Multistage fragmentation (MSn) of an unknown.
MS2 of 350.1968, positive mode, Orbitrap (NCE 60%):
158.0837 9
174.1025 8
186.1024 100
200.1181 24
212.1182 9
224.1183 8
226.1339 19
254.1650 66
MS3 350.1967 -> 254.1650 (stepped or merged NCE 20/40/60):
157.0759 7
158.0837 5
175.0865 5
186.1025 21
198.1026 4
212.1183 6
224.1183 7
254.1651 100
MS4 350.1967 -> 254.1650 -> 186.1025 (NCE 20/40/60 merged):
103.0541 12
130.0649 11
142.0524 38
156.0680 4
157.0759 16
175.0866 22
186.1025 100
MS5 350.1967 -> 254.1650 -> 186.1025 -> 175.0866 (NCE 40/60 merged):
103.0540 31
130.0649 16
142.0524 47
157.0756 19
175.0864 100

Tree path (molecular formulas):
C20H24N5O+ -(C4H4N2O)-> C16H20N3+ -(C5H8)-> C11H12N3+
1. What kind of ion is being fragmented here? [M+H]+
2. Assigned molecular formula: C20H23N5O
3. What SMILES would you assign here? Cc1cc(C)c2ccc(N3CCC(COc4cnccn4)CC3)nc2n1
4. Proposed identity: 2,4-dimethyl-7-{4-[(pyrazin-2-yloxy)methyl]piperidin-1-yl}-1,8-naphthyridine
